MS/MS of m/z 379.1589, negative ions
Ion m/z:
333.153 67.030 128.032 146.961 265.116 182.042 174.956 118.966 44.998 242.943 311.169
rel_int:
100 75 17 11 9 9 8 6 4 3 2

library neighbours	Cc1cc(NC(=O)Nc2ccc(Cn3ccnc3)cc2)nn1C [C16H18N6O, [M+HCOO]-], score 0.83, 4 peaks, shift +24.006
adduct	[M+HCOO]-
candidate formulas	C17H20F2N4O (+0.5 ppm), C13H25F3O6 (+1.1 ppm), C14H21F3N4O2 (-2.9 ppm); 19 CHNOPSFCl formulas within 5 ppm
formula	C17H20F2N4O
fragments	333.153 C17H19F2N4O-, 265.116 C14H15F2N2O-, 182.042 C9H6F2NO-, 128.032 C6H4F2N-, 67.030 C3H3N2-
smiles	N1(C(C)C(=O)Nc2ccc(F)c(F)c2)CCCC(n2cccn2)C1
instrument	Orbitrap ID-X, MSn scans merged into one pseudo-MS2
collision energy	stepped or merged NCE 15/20/40/60
